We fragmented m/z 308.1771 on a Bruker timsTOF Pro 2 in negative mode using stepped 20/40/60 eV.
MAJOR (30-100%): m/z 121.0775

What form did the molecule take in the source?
[M-H]-
Candidate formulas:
C19H23N3O (+0.9 ppm), C9H21F2N9O (+2.1 ppm), C11H27N5O3S (+3.0 ppm), C12H28N3O4P (+8.5 ppm); 15 CHNOPSFCl formulas within 10 ppm
Give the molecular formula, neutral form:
C19H23N3O
From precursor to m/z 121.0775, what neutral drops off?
C12H13NO
Determine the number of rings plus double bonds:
10
Substructure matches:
urea, benzene ring, pyridine
Elucidated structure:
Cc1ccc(NC(=O)NC(Cc2ccccc2)C2CC2)c(C)n1
